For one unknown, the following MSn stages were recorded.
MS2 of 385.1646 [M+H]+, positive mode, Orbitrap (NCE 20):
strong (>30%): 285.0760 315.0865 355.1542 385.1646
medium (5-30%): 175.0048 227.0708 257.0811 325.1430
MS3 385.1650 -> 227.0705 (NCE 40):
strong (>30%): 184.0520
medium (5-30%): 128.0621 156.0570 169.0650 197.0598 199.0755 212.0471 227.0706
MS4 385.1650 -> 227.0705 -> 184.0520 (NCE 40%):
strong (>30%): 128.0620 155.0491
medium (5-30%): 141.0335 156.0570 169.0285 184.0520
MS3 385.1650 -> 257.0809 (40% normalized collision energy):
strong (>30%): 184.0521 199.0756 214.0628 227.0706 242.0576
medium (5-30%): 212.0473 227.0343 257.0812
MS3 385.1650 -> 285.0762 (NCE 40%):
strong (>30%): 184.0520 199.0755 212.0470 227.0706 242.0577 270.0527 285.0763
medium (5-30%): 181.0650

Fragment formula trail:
C22H25O6+ -(C8H14O3)-> C14H11O3+ -(C2H3O)-> C12H8O2+
C22H25O6+ -(C7H12O2)-> C15H13O4+
C22H25O6+ -(C6H12O)-> C16H13O5+
- So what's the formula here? C22H24O6
- Origin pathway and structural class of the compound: Shikimates and Phenylpropanoids > Lignans > Dibenzocyclooctadienes lignans
- Please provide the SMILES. COc1c2c(cc3c1-c1c(cc4c(c1OC)OCO4)CC(C)C(C)C3)OCO2
- Proposed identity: Schizandrin C
- Name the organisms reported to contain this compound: Schisandra chinensis, Schisandra sphenanthera, among others
